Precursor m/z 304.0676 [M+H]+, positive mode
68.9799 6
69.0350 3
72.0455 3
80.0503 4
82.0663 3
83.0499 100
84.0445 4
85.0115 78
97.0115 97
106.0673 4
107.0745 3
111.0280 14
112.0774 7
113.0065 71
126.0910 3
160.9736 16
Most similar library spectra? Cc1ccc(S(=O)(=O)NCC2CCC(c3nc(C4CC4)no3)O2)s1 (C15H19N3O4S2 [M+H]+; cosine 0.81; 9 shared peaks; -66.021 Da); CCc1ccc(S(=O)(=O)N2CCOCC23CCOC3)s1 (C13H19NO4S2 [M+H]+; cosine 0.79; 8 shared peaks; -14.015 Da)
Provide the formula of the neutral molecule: C12H17NO4S2
Q: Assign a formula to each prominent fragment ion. 97.0115 C5H5S+; 85.0115 C4H5S+; 83.0499 C5H7O+
Proposed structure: Cc1csc(S(=O)(=O)N2CCOCC23CCOC3)c1
Instrument: Bruker timsTOF Pro 2
Energy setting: 60 eV
CCS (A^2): 158.7
